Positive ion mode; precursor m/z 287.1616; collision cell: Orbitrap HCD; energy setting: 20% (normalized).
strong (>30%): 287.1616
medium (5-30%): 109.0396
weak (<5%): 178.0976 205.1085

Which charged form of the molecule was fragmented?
[M+H]+
Exact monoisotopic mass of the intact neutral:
286.1542
Candidate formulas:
C14H18N6O (+0.4 ppm), C10H23FN2O6 (+1.1 ppm), C9H18F4N6 (+4.9 ppm); 8 CHNOPSFCl formulas within 5 ppm
Predicted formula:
C14H18N6O
Top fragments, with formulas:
109.0396 C5H5N2O+
SMILES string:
Cc1nccc(N2CCN(C(=O)c3cncn3C)CC2)n1
